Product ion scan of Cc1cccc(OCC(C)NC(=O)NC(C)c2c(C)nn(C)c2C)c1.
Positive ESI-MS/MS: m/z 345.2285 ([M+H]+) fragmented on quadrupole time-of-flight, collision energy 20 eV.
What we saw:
30-100%	111.092	137.108	345.229
5-30%	180.114
CCS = 178.8
